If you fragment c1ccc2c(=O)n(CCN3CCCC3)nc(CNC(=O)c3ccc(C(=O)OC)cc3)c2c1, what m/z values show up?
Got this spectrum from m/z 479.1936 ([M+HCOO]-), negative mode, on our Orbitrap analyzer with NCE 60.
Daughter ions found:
Intense (> 30 %) at m/z 102.034 [C7H4N-].
Moderate (5–30 %) at m/z 121.029 242.129 [C14H16N3O-] 44.998 [CHO2-] 146.024.
Faint (≤ 5 %) at m/z 317.080 203.045 406.177 [C23H24N3O4-] 156.032 415.176 [C24H23N4O3-] 178.050 318.088 [C18H12N3O3-] 266.082.
